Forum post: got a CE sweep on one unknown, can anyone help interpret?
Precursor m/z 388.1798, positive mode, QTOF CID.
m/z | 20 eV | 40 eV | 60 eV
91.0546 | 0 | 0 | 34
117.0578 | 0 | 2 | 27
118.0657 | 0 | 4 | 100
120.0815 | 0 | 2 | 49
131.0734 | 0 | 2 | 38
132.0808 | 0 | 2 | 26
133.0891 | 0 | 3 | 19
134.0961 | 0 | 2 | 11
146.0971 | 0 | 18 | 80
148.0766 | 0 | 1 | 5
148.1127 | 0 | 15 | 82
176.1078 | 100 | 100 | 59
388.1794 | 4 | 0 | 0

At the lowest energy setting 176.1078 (C11H14NO+) is the base peak; at the highest, 118.0657 (C8H8N+) is.
{"adduct": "[M+H]+", "fragments": "176.1078 C11H14NO+; 148.1127 C10H14N+; 146.0971 C10H12N+; 134.0961 C9H12N+; 133.0891 C9H11N+; 132.0808 C9H10N+; 131.0734 C9H9N+; 120.0815 C8H10N+", "formula": "C21H26ClN3O2", "smiles": "CN(CCC(=O)Nc1cccc(Cl)c1)Cc1ccccc1N1CCOCC1"}
